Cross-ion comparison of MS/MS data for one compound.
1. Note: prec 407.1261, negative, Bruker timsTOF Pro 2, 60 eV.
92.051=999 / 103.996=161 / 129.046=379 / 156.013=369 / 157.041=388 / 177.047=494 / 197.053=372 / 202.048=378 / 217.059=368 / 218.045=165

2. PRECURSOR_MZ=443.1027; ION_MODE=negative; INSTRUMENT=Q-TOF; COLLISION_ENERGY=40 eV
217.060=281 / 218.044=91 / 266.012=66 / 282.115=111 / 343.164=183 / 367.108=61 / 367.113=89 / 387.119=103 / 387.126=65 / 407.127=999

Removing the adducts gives 408.1334 from 407.1261 as [M-H]-; 408.1333 from 443.1027 as [M+Cl]-.
Assigned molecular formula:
C17H23F3N2O4S
Base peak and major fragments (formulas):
from the [M-H]- precursor, 202.048 C9H7F3NO-; 156.013 C6H6NO2S-; 92.051 C6H6N-
Inferred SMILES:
CC(C)C(O)C1(CNS(=O)(=O)c2ccc(C(=O)NCC(F)(F)F)cc2)CC1
